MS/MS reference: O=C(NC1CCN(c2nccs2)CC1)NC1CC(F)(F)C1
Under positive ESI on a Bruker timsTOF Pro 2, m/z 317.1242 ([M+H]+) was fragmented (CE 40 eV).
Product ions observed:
'113.018': 100; '167.065': 46; '210.070': 44; '139.033': 25; '115.013': 5; '108.063': 3; '169.060': 3; '212.067': 3; '86.006': 3; '88.056': 3; '165.048': 3
